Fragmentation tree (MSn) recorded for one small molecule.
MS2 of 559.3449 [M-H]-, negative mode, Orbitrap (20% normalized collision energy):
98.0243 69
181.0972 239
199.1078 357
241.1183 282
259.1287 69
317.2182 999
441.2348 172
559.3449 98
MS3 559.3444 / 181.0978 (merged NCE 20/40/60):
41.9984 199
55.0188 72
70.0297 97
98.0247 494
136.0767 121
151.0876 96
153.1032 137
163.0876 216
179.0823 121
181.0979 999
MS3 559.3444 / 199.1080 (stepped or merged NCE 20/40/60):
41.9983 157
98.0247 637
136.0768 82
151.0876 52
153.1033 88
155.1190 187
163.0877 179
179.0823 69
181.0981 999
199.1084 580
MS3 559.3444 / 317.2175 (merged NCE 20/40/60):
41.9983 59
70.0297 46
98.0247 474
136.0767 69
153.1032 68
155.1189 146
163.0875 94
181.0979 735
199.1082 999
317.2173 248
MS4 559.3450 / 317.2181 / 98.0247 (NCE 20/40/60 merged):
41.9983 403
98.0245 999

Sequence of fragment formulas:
C25H47N6O8-, minus C16H34N4O6 gives C9H13N2O2-
C25H47N6O8-, minus C16H32N4O5 gives C9H15N2O3-
C25H47N6O8-, minus C11H18N2O4 gives C14H29N4O4-, minus C10H25N3O2 gives C4H4NO2-
1. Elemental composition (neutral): C25H48N6O8
2. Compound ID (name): deferoxamine
3. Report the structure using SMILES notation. C(CCCCN(O)C(C)=O)NC(=O)CCC(=O)N(O)CCCCCNC(=O)CCC(=O)N(O)CCCCCN
4. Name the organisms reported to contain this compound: Streptomyces coelicolor, Streptomyces albidoflavus, among others
